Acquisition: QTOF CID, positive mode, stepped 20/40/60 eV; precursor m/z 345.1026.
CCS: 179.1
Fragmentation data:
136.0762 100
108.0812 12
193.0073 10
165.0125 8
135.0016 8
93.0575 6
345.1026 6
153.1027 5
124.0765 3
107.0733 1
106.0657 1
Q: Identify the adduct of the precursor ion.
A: [M+H]+
Q: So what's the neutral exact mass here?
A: 344.0943
Q: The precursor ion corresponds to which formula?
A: C16H17N4O3S+
Q: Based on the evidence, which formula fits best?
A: C16H16N4O3S
Q: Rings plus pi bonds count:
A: 11
Q: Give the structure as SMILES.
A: Cc1cc(C)c(CNC(=O)Cn2cnc3sccc3c2=O)c(=O)[nH]1
